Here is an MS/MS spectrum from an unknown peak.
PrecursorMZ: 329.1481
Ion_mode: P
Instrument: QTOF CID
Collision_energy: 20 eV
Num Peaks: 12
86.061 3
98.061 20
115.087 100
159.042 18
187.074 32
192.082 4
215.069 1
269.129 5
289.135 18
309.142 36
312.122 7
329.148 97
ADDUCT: [M+H]+
FORMULA: C16H19F3N2O2
SMILES: CC(Cc1ccc(C(F)(F)F)cc1)C(=O)N1CCC(C(N)=O)C1
